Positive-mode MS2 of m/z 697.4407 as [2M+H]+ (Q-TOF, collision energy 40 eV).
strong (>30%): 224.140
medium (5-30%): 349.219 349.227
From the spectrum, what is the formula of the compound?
C18H28N4O3
Name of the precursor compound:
N-cyclohexyl-4-[5-(propan-2-yl)-1,2-oxazole-3-carbonyl]piperazine-1-carboxamide
Identify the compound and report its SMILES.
CC(C)c1cc(C(=O)N2CCN(C(=O)NC3CCCCC3)CC2)no1
